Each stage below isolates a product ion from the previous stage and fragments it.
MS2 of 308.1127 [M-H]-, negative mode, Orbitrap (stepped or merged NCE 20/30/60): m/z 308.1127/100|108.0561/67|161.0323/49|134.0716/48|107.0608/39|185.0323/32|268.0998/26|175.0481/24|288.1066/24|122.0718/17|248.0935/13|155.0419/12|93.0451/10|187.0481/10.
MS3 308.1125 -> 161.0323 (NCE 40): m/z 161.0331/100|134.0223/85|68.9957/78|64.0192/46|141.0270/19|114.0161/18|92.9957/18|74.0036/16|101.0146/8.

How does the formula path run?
C14H13F3N5- -(C8H9N3)-> C6H4F3N2-
{"formula": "C14H14F3N5", "smiles": "Cc1cc(NC2CN(c3cc(C(F)(F)F)ccn3)C2)ncn1"}
